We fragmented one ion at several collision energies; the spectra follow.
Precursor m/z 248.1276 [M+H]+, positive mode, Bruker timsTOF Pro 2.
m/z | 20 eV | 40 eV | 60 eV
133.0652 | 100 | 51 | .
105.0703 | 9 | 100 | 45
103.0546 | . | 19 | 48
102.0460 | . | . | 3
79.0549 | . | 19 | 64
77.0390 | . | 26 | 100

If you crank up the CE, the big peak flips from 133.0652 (C9H9O+) to 77.0390 (C6H5+).
{"fragments": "133.0652 C9H9O+; 105.0703 C8H9+; 103.0546 C8H7+; 77.0390 C6H5+", "formula": "C14H17NO3", "smiles": "C=CCN(CC(=O)O)C(=O)c1cc(C)cc(C)c1"}
